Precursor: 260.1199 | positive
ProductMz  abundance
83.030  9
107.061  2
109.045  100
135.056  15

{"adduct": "[M+H]+", "neutral_mass": "259.1121", "candidate_formulas": "C6H16ClF2N7 (+0.9 ppm), C14H14FN3O (+2.1 ppm), C14H17N3S (-6.5 ppm), C9H17N5O2S (+9.0 ppm); 15 CHNOPSFCl formulas within 10 ppm", "formula": "C14H14FN3O", "smiles": "O=C(NCc1ccc(F)cc1)c1cn(C2CC2)cn1", "instrument": "Bruker timsTOF Pro 2", "collision_energy": "40 eV", "ccs": "166.3"}
